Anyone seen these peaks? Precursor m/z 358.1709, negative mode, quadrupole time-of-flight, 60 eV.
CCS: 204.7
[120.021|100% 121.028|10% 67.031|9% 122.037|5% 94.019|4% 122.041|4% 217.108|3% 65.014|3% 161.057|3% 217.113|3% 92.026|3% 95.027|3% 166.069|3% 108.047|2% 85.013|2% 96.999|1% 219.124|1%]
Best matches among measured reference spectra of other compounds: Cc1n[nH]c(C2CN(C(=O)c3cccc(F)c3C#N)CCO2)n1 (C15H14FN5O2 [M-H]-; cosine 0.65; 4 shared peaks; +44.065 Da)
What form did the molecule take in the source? [M-H]-
Give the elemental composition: C18H25N5OS
Annotate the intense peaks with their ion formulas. 217.108 C11H13N4O-; 122.037 C5H4N3O-; 121.028 C5H3N3O-; 120.021 C5H2N3O-; 67.031 C3H3N2-
RDBE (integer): 9
Please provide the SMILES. C1CN(Cc2csc(CCC)n2)CCC12CC2NC(=O)c1cc[nH]n1
